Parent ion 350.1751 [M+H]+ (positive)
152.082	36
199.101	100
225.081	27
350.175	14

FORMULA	C15H23N7OS
FRAGMENTS	225.081 C9H13N4OS+; 199.101 C8H15N4S+; 152.082 C7H10N3O+
SMILES	CCc1nsc(N2CCN(C(=O)Nc3cn(C)nc3CC)CC2)n1
INSTRUMENT	Orbitrap ID-X
COLLISION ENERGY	NCE 20%
